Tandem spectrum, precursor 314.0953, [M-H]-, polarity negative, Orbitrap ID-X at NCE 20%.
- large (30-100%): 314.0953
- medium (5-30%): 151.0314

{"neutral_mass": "315.1026", "precursor_ion": "C18H17ClNO2-", "formula": "C18H18ClNO2", "rdbe": "10", "groups": "carboxylic acid, tertiary amine, benzene ring, pyrrolidine, aryl chloride", "smiles": "c1cc(Cl)ccc1C1CN(Cc2ccccc2)CC1C(=O)O"}
